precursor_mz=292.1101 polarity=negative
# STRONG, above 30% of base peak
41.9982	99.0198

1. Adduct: [M-H]-
2. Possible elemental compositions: C11H21Cl2N5 (-0.1 ppm), C14H16FN3O3 (-0.7 ppm), C10H15N9S (+0.9 ppm); 15 CHNOPSFCl formulas within 5 ppm
3. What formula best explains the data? C14H16FN3O3
4. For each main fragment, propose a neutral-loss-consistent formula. 41.9982 CNO-
5. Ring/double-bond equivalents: 8
6. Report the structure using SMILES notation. Cc1nocc1NC(=O)NCC(C)(O)c1ccc(F)cc1
7. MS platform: Orbitrap ID-X
8. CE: NCE 60
